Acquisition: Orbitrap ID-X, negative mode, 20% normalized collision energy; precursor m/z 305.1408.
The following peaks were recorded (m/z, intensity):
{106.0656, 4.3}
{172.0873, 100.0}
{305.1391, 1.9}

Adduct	[M-H]-
Candidate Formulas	C18H18N4O (0.0 ppm), C10H20ClFN8 (-0.9 ppm), C8H16F2N10O (+1.4 ppm), C10H22N6O3S (+2.2 ppm); 13 CHNOPSFCl formulas within 5 ppm
Formula	C18H18N4O
Fragments	172.0873 C10H10N3-, 106.0656 C7H8N-
Name	N-(4-methylphenyl)-N'-(3-methyl-1-phenyl-1H-pyrazol-5-yl)urea
Smiles	Cc1ccc(NC(=O)Nc2cc(C)nn2-c2ccccc2)cc1
